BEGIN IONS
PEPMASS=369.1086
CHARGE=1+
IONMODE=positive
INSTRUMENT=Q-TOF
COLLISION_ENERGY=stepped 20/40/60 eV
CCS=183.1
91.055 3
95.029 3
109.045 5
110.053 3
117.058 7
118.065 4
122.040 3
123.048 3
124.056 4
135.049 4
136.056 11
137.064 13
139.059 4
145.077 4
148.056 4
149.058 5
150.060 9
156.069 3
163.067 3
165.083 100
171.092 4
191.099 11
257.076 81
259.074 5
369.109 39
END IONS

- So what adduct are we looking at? [M+H]+
- Deduce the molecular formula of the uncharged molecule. C17H18F2N2O3S
- Enter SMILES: O=S1(=O)CCCN1c1ccc(F)c(NCCOc2ccc(F)cc2)c1
